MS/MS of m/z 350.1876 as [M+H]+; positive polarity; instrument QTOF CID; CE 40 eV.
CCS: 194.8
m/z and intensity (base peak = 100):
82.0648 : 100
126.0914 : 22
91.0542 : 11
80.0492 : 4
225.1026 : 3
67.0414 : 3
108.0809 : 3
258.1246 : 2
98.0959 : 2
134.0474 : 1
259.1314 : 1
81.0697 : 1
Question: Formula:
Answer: C21H23N3O2
Question: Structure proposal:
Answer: c1ccc(COc2ccc(-c3noc(CCC4CCNC4)n3)cc2)cc1
Question: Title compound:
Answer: 3-[4-(benzyloxy)phenyl]-5-[2-(pyrrolidin-3-yl)ethyl]-1,2,4-oxadiazole
